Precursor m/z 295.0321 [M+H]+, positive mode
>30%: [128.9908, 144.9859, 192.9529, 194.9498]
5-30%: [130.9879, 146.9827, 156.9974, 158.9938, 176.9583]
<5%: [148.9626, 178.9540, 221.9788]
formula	C10H12ClFN2O3S
fragments	221.9788 C7H6ClFNO2S+; 192.9529 C6H3ClFO2S+; 176.9583 C6H3ClFOS+; 128.9908 C6H3ClF+
smiles	CNC(=O)CCNS(=O)(=O)c1ccc(F)cc1Cl
name	3-(2-chloro-4-fluorobenzenesulfonamido)-N-methylpropanamide
instrument	Bruker timsTOF Pro 2
collision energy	40 eV
ccs	157.9
